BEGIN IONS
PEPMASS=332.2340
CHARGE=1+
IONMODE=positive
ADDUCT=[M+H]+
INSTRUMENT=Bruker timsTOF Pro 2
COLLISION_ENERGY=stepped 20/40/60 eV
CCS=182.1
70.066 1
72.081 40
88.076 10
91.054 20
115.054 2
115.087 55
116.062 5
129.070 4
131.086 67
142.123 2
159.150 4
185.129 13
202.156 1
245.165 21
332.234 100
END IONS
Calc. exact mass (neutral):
331.2260
What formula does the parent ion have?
C19H30N3O2+
Top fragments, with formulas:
245.165 C15H21N2O+, 131.086 C10H11+, 115.087 C5H11N2O+, 91.054 C7H7+, 72.081 C4H10N+
What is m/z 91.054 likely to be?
C7H7+
NEUTRAL_LOSSES:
C4H9NO (morpholine) to 245.165
Which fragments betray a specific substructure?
91.054 = benzyl/tropylium
Best-fit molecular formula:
C19H29N3O2
Double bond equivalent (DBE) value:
7
Present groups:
tertiary amine; urea; benzene ring; morpholine
Report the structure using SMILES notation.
C1Cc2ccccc2C(NC(=O)NCC(C)(C)N2CCOCC2)C1
